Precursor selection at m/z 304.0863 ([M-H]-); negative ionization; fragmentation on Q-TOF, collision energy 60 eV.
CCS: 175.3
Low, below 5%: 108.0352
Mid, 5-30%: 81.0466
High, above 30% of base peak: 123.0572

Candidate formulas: C15H16ClN3O2 (+1.5 ppm), C13H12FN5O3 (+3.8 ppm), C9H16F4N3O2P (+6.4 ppm), C11H20N3O3PS (-8.9 ppm); 50 CHNOPSFCl formulas within 10 ppm. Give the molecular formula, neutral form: C15H16ClN3O2. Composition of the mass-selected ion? C15H15ClN3O2-. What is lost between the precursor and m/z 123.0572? C9H8ClNO. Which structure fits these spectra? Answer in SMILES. Cc1ncn(CCC(=O)Nc2cccc(Cl)c2)c(=O)c1C.
